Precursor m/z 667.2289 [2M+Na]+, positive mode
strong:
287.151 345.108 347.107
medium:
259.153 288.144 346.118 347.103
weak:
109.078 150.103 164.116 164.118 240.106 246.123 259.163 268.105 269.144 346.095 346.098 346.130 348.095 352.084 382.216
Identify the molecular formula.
C15H19ClN4O2
Which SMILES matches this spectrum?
Cc1noc(Cl)c1CC(=O)N1CCC(c2ccn(C)n2)CC1
Which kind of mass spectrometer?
Bruker timsTOF Pro 2
Which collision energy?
40 eV
Collision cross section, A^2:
258.7
